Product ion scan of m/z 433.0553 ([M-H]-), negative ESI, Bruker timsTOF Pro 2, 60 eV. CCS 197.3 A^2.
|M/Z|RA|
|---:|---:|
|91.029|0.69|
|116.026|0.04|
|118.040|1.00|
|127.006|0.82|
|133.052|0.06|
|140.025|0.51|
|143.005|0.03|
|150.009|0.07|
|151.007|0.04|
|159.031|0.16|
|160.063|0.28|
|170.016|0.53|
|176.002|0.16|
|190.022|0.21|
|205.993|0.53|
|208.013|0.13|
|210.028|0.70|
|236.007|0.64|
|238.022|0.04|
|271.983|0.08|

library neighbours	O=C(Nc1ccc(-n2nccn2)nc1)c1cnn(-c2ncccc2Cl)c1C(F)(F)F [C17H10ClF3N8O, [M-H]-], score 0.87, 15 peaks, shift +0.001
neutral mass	434.0618
formula	C17H10ClF3N8O
precursor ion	C17H9ClF3N8O-
groups	amide, pyridine, pyrazole, trifluoromethyl, aryl chloride
smiles	c1(C(=O)Nc2ccc(-n3cncn3)nc2)cnn(-c2ncccc2Cl)c1C(F)(F)F
